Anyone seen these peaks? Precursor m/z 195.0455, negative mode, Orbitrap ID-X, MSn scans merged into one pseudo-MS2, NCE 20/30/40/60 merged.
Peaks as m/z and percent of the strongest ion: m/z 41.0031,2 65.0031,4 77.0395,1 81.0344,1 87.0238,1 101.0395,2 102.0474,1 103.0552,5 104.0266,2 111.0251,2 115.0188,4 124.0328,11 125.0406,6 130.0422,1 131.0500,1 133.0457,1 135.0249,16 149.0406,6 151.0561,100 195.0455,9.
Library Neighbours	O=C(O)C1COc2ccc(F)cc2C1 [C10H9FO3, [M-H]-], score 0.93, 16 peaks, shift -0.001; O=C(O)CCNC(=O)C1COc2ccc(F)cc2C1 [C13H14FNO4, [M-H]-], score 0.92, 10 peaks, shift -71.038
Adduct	[M-H]-
Formula	C10H9FO3
Fragments	151.0561 C9H8FO-, 149.0406 C9H6FO-, 135.0249 C8H4FO-, 125.0406 C7H6FO-, 124.0328 C7H5FO-
Rdbe	6
Groups	carboxylic acid; benzene ring; aryl fluoride
Smiles	O=C(O)C1CCc2cc(F)ccc2O1
